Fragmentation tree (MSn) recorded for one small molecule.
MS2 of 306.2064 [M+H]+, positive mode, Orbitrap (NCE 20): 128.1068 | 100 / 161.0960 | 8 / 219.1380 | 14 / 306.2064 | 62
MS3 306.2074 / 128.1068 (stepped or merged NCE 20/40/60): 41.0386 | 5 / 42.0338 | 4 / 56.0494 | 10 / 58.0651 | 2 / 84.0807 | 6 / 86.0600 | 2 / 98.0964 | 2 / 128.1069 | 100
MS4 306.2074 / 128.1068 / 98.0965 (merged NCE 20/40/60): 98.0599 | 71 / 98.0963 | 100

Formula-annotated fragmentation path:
C18H28NO3+, minus C11H14O2 gives C7H14NO+, minus CH2O gives C6H12N+
FORMULA: C18H27NO3
NAME: 1-(morpholin-4-yl)propan-2-yl 4-tert-butylbenzoate
SMILES: CC(CN1CCOCC1)OC(=O)c1ccc(C(C)(C)C)cc1
